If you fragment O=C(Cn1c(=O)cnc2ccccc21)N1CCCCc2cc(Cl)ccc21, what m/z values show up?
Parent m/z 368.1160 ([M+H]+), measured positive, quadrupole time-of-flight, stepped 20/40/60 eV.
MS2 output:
+++ 30-100%: 131.061 [C8H7N2+] 159.056 [C9H7N2O+] 187.051 [C10H7N2O2+]
++ 5-30%: 104.050 [C7H6N+] 368.117 [C20H19ClN3O2+]
+ 0-5%: 77.039 [C6H5+] 166.006 [C8H5ClNO+]
